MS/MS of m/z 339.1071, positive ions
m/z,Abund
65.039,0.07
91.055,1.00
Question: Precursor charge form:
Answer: [M+H]+
Question: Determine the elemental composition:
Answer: C15H13F3N4O2
Question: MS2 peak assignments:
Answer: 91.055 C7H7+; 65.039 C5H5+
Question: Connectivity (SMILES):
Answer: Cn1ncc2c(=O)n(Cc3ccccc3OCC(F)(F)F)cnc21
Question: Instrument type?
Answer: Bruker timsTOF Pro 2
Question: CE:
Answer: 60 eV
Question: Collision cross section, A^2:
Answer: 170.6
